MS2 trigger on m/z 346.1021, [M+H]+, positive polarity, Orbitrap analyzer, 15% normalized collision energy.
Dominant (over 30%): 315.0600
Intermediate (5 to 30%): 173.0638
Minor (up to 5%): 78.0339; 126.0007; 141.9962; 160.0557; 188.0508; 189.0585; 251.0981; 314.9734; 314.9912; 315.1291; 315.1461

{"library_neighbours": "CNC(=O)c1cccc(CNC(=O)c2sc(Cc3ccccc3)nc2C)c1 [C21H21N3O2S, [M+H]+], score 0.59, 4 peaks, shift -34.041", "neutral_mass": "345.0947", "formula": "C17H16FN3O2S", "fragments": "315.0600 C16H12FN2O2S+", "class": "Substituted pyrroles", "smiles": "CNCc1cc(-c2ccccc2F)n(S(=O)(=O)c2cccnc2)c1", "name": "Vonoprazan"}
